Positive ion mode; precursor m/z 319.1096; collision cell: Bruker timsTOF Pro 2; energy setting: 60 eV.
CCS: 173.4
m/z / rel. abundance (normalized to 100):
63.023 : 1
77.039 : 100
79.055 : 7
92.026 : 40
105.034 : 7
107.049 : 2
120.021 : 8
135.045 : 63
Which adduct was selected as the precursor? [M+H]+
Precursor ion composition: C16H16FN2O4+
Major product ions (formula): 135.045 C8H7O2+; 92.026 C6H4O+; 77.039 C6H5+
The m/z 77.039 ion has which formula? C6H5+
Deduce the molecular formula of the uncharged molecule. C16H15FN2O4
Groups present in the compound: amide, methoxy, carbamate, benzene ring, aryl fluoride
Write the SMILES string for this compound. COC(=O)Nc1cc(NC(=O)c2ccccc2OC)ccc1F
